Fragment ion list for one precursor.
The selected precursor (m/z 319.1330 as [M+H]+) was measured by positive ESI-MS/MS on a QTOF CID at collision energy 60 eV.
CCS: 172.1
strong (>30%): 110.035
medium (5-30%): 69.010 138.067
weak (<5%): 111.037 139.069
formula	C16H19ClN4O
smiles	CCn1nc(C)c(C(=O)N2CCCCc3cc(Cl)ccc32)n1
name	7-chloro-1-(2-ethyl-5-methyl-2H-1,2,3-triazole-4-carbonyl)-2,3,4,5-tetrahydro-1H-1-benzazepine
